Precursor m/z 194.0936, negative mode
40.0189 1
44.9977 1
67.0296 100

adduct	[M-H]-
formula	C9H13N3O2
precursor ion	C9H12N3O2-
fragments	67.0296 C3H3N2-
smiles	O=C(O)c1ccn(C2CCCNC2)n1
instrument	Orbitrap ID-X
collision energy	NCE 60
